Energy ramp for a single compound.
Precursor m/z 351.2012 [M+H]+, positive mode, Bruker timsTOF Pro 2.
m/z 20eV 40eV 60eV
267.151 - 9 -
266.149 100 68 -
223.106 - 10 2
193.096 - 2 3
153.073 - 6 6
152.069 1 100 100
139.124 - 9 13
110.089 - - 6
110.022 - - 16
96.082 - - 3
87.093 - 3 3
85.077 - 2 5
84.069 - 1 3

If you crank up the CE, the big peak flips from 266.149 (C11H19F3N3O+) to 152.069 (C6H9F3N+).
Fragmentation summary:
266.149 C11H19F3N3O+; 152.069 C6H9F3N+; 139.124 C8H15N2+; 110.022 C3H3F3N+
Anyone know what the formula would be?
C15H25F3N4O2
Structure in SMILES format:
C(=O)(NC(C)C)N1CCN(C2CCCN(CC(F)(F)F)C2=O)CC1
